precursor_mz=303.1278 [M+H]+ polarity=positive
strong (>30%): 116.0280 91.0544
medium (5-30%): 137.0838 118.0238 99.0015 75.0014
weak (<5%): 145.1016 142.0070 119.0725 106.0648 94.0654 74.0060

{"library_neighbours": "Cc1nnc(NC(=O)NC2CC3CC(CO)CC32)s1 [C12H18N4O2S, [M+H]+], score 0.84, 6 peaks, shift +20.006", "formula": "C15H18N4OS", "fragments": "116.0280 C3H6N3S+, 99.0015 C3H3N2S+, 91.0544 C7H7+", "smiles": "Cc1nnc(NC(=O)NC(Cc2ccccc2)C2CC2)s1", "instrument": "Bruker timsTOF Pro 2", "collision_energy": "40 eV", "ccs": "167.1"}
